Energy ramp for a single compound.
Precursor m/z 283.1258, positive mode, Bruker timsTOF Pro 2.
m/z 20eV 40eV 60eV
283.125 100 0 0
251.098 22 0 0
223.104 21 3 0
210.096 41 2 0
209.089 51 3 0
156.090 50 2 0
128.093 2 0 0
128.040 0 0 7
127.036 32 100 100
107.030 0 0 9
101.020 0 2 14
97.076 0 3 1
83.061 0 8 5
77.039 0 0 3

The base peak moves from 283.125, C14H17F2N2O2+, at the lowest energy to 127.036, C7H5F2+, at the highest.
- In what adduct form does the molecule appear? [M+H-CH3OH]+
- Candidate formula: C15H20F2N2O3
- Can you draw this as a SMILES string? COC(OC)C(=O)N1CCN(Cc2c(F)cccc2F)CC1
